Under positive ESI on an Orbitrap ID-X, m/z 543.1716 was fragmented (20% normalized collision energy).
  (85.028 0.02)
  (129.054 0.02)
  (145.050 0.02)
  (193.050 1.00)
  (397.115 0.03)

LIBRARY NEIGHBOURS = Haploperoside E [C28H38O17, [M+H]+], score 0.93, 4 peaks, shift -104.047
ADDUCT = [M+H]+
FORMULA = C24H30O14
PRECURSOR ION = C24H31O14+
FRAGMENTS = 397.115 C18H21O10+; 193.050 C10H9O4+
NEUTRAL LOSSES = C6H10O4 (an anhydro-deoxyhexose) to 397.115
RDBE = 10
CLASS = Phenylpropanoids and polyketides > Coumarins and derivatives > Coumarin glycosides
GROUPS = ester, alcohol, methoxy, glycoside, benzene ring
SMILES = COc1cc2ccc(=O)oc2cc1OC1OC(COC2OC(C)C(O)C(O)C2O)C(O)C(OC(C)=O)C1O
